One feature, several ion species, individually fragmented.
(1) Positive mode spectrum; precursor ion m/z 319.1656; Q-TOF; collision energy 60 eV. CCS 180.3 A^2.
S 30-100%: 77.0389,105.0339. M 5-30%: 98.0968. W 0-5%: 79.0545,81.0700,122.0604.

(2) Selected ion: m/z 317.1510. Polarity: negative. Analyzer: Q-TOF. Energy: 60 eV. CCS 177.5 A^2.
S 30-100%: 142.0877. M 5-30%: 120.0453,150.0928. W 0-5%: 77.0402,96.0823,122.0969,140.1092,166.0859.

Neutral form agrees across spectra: 318.1583 from 319.1656 as [M+H]+, 318.1583 from 317.1510 as [M-H]-.
1. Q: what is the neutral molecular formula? C17H22N2O4
2. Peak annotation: from the [M+H]+ precursor, 105.0339 C7H5O+; 98.0968 C6H12N+; 81.0700 C6H9+; 77.0389 C6H5+
3. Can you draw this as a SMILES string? c1(C(=O)NCCC(=O)NC2(C(=O)O)CCCCC2)ccccc1
